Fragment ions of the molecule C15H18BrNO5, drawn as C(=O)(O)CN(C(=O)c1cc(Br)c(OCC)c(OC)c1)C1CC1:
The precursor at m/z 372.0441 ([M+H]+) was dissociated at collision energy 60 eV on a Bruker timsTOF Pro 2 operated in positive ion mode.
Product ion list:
79.018/49 94.042/47 142.950/28 157.936/19 172.960/74 185.932/100 200.955/60 228.950/72
Collision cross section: 244.2
